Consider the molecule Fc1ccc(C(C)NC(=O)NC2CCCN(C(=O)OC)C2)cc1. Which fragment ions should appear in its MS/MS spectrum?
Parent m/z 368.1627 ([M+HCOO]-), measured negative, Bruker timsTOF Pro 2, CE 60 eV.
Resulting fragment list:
# over 30%
95.0302 [C6H4F-], 125.0718 [C6H9N2O-]
# 5 to 30%
149.0294 [C8H4FNO-]
Ion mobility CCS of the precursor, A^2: 191.7
